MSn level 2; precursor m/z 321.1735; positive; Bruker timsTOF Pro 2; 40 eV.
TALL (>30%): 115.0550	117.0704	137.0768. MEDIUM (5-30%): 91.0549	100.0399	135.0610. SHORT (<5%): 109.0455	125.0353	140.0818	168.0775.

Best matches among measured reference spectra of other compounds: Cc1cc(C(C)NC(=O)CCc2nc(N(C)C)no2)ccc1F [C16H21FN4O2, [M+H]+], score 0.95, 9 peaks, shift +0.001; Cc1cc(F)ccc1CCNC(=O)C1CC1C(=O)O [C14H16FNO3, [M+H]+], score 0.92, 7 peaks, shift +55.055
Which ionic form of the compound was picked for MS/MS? [M+H]+
What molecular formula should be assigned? C16H21FN4O2
Can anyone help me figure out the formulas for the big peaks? 168.0775 C7H10N3O2+, 137.0768 C9H10F+, 135.0610 C9H8F+, 117.0704 C9H9+, 109.0455 C7H6F+
Which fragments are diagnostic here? 109.0455 = fluorobenzyl
Note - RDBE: 8
Please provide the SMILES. Cc1ccc(C(C)NC(=O)CCc2nc(N(C)C)no2)cc1F
